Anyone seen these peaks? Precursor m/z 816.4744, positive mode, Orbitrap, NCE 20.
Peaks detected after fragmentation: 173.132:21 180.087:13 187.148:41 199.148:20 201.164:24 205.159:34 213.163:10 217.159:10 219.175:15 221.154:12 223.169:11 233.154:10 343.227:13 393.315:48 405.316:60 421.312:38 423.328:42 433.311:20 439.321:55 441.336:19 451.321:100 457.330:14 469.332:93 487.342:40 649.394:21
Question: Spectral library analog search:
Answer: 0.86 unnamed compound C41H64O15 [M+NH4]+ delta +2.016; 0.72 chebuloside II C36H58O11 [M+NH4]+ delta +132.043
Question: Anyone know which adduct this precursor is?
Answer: [M+NH4]+
Question: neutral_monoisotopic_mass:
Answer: 798.4402
Question: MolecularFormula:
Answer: C41H66O15
Question: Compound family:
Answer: Terpene glycosides
Question: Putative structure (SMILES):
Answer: C12CC=C3C4CC(C)(CO)CCC4(C(=O)OC4OC(CO)C(O)C(O)C4O)CCC3(C)C1(C)CCC1C(C)(CO)C(OC3OCC(O)C(O)C3O)C(O)CC12C
